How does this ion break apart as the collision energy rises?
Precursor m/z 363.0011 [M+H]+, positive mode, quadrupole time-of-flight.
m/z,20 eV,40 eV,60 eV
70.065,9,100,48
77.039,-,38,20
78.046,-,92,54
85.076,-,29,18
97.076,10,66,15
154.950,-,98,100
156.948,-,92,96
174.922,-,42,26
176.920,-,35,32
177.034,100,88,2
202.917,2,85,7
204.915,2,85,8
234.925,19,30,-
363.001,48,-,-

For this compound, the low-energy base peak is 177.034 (C5H9N2O3S+) and the high-energy base peak is 154.950 (C6H4Br+).
1. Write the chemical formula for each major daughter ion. 202.917 C6H4BrOS+, 177.034 C5H9N2O3S+, 174.922 C5H4BrS+, 154.950 C6H4Br+, 97.076 C5H9N2+, 85.076 C4H9N2+, 78.046 C6H6+, 77.039 C6H5+
2. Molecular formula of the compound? C12H15BrN2O4S
3. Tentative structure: COc1ccc(Br)cc1S(=O)(=O)NC1CCCNC1=O
